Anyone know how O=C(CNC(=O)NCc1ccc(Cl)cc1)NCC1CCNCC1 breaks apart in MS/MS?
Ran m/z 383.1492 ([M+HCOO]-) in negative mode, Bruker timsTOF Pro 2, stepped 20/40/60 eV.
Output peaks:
m/z=168.1142, intensity=3, id=C8H14N3O-
m/z=170.1302, intensity=100, id=C8H16N3O-
m/z=196.1092, intensity=7, id=C9H14N3O2-
m/z=337.1447, intensity=83, id=C16H22ClN4O2-
m/z=383.1485, intensity=2
Ion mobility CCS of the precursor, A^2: 191.3
